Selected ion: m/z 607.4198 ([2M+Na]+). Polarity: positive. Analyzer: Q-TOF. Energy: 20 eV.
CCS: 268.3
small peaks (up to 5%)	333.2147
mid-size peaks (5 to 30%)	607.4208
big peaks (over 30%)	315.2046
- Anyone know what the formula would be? C17H28N2O2
- How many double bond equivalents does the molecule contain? 5
